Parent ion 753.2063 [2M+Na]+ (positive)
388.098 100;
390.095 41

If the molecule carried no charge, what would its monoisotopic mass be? 365.1077. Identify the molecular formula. C16H20ClN5OS. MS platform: Bruker timsTOF Pro 2. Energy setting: 20 eV. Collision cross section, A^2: 267.6.
